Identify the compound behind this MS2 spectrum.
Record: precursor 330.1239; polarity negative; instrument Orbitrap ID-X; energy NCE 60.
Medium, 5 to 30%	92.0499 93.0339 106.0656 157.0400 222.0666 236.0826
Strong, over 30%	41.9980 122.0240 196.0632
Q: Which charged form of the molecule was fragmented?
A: [M-H]-
Q: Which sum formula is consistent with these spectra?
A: C20H17N3O2
Q: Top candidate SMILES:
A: N(C)(C(=O)c1ccc(NC(=O)c2ccncc2)cc1)c1ccccc1
